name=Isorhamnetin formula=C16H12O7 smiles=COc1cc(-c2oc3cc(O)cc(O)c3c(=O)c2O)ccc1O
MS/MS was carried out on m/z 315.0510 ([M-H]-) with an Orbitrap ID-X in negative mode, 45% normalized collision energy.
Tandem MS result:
m/z 83.0134[6.8%]  107.0134[17.8%]  151.0032[42.7%]  164.0109[12.8%]  169.0136[6.6%]  271.0237[8.6%]  283.0234[7.5%]  300.0263[100.0%].
